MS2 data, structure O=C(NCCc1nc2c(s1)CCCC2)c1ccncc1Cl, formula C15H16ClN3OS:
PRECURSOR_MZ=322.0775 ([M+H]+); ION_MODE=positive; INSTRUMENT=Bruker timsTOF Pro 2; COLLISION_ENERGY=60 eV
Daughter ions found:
strong (>30%): 166.069 [C9H12NS+] 138.038 [C7H8NS+]
medium (5-30%): 113.042 111.995 [C5H3ClN+] 79.055 77.039
weak (<5%): 85.011
CCS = 174.1
